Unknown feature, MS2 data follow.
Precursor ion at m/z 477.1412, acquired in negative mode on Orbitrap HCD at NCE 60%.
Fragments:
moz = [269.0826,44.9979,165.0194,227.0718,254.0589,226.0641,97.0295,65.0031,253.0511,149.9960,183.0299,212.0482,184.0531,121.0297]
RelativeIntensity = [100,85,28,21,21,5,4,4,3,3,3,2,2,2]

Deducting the [M+HCOO]- adduct from the precursor gives 477.1412 - 44.9982 = 432.1430 Da.
Within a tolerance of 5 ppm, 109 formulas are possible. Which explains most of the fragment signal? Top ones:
C13H18F2N10O5 +0.1 ppm, 100%
C23H28O4S2 +0.2 ppm, 100%
C23H20N4O5 -0.9 ppm, 100%
C18H21ClN8O3 +1.1 ppm, 100%
C22H24O9 +2.2 ppm, 100%
Tie-break: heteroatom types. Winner C22H24O9 (+2.2 ppm, RDBE 11); runner-up C23H28O4S2 needs more element kinds.
Interpretation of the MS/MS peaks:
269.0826 C16H13O4-, loss of C7H12O7
254.0589 C15H10O4-, loss of C8H15O7
253.0511 C15H9O4-, loss of C8H16O7
227.0718 C14H11O3-, loss of C9H14O8
226.0641 C14H10O3-, loss of C9H15O8
165.0194 C8H5O4-, loss of C15H20O7
97.0295 C5H5O2-, loss of C18H20O9
65.0031 C4HO-, loss of C19H24O10
44.9979 CHO2-, loss of C22H24O9
Here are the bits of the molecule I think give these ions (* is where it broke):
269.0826 *Oc1cc(OC)c2c(c1)OC(c1ccccc1)CC2=O
254.0589 *Oc1cc(O*)c2c(c1)OC(c1ccccc1)CC2=O
253.0511 *Oc1cc(O*)c2c(c1)OC(c1ccccc1)CC2=O
We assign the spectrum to 5-MethoxyPinocembroside, formula C22H24O9, SMILES COc1cc(OC2OC(CO)C(O)C(O)C2O)cc2c1C(=O)CC(c1ccccc1)O2.
